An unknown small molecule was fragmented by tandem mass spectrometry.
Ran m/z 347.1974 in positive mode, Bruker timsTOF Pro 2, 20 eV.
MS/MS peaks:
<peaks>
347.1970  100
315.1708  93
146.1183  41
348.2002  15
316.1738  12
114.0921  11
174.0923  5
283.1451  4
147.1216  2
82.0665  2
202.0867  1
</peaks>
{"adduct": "[M+H-H2O]+", "formula": "C19H28N2O5", "groups": "amide; methoxy; carbamate; benzene ring; piperazine", "smiles": "COc1cc(C(=O)N2CCN(C(=O)OC(C)(C)C)CC2)cc(OC)c1C"}
